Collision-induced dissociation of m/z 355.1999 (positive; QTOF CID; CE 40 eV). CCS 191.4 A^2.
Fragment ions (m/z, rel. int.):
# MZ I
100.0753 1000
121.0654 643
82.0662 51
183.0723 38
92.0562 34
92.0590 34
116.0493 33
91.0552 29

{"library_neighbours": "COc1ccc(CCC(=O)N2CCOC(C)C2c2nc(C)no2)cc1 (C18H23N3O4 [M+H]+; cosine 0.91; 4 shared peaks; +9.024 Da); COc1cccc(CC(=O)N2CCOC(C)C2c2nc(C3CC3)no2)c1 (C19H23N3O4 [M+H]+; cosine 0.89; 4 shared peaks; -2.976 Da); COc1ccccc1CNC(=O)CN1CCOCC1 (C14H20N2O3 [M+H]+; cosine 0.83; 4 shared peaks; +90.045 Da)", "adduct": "[M+Na]+", "formula": "C19H28N2O3", "diagnostic_ions": "100.0753 = methylene-morpholinium, 91.0552 = benzyl/tropylium", "smiles": "C1N(C(=O)NC2CCc3c(OC)cccc32)CC(C)(C)OC1(C)C", "name": "N-(4-methoxy-2,3-dihydro-1H-inden-1-yl)-2,2,6,6-tetramethylmorpholine-4-carboxamide"}
